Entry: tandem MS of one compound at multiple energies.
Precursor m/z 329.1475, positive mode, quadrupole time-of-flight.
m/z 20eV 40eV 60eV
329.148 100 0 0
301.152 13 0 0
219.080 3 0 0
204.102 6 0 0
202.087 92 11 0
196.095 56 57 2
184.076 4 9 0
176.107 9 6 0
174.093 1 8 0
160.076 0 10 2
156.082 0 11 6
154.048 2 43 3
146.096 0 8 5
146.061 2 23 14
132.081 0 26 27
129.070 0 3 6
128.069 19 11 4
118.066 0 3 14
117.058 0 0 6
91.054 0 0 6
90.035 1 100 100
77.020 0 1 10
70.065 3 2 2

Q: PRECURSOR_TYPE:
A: [M+H]+
Q: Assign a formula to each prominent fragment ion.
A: 301.152 C15H20F3N2O+; 202.087 C12H12NO2+; 196.095 C8H13F3NO+; 160.076 C10H10NO+; 156.082 C8H11FNO+; 154.048 C5H7F3NO+; 132.081 C9H10N+; 128.069 C4H9F3N+
Q: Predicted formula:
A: C16H19F3N2O2
Q: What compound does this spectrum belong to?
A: N-methyl-4-(2-oxo-2,3-dihydro-1H-indol-5-yl)-N-(3,3,3-trifluoropropyl)butanamide
Q: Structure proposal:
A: CN(CCC(F)(F)F)C(=O)CCCc1ccc2c(c1)CC(=O)N2
